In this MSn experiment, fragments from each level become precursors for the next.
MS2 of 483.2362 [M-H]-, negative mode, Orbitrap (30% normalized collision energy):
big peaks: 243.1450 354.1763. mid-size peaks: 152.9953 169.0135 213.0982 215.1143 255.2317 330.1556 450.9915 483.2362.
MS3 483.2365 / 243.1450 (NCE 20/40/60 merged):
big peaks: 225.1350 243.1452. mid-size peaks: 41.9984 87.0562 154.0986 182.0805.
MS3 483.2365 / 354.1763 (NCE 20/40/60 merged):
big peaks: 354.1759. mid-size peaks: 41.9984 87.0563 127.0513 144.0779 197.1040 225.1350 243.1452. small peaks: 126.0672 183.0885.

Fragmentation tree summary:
C24H31N6O5-, minus C9H7N gives C15H24N5O5-
Which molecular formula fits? C24H32N6O5. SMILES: CC1NC(=O)CNC(=O)C(C(C)C)NC(=O)C(C)NC(=O)C(Cc2c[nH]c3ccccc23)NC1=O.
